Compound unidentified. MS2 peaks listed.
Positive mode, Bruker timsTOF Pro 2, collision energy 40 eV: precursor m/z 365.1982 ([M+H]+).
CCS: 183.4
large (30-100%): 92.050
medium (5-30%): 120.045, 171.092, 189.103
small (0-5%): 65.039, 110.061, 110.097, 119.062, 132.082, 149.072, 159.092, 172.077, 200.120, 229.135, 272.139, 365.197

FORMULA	C21H24N4O2
GROUPS	amide, pyridine, pyrrolidine
NAME	N-cyclopropyl-6-methyl-N-[1-(6-methylpyridine-2-carbonyl)pyrrolidin-3-yl]pyridine-2-carboxamide
SMILES	Cc1cccc(C(=O)N2CCC(N(C(=O)c3cccc(C)n3)C3CC3)C2)n1
